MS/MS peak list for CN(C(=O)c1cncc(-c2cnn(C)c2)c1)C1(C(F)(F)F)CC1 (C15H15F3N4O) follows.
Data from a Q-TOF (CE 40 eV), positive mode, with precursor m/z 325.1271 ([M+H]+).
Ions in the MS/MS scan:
INTENSE (over 30%): 158.0717,159.0797,188.0826,325.1280
MODERATE (5 to 30%): 110.0217,186.0668,187.1073,199.1002,209.0763,214.0982,215.0958,228.1008,241.1089,266.0908,268.1068,295.0810,296.0978
